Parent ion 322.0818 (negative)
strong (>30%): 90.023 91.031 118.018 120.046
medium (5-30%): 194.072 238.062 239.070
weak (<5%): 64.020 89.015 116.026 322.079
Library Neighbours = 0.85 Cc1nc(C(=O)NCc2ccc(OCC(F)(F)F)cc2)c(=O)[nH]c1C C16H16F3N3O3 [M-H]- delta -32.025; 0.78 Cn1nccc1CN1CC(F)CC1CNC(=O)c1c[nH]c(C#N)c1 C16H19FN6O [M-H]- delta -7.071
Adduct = [M-H]-
Neutral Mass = 323.0882
Formula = C15H12F3N3O2
Groups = amide, nitrile, benzene ring, trifluoromethyl
Smiles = N#Cc1c[nH]c(C(=O)NCc2ccc(OCC(F)(F)F)cc2)c1
Instrument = Bruker timsTOF Pro 2
Collision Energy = 40 eV
Ccs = 179.5
